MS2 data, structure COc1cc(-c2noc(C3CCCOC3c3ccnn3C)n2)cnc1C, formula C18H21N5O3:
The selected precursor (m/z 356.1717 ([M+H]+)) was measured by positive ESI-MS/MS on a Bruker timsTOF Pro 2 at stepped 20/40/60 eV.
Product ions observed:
356.174,100 = C18H22N5O3+
164.083,53 = C8H10N3O+
149.059,10
121.067,6
95.062,5 = C5H7N2+
218.094,5 = C11H12N3O2+
149.072,4 = C8H9N2O+
193.098,3
120.056,2
CCS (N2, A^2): 186.6
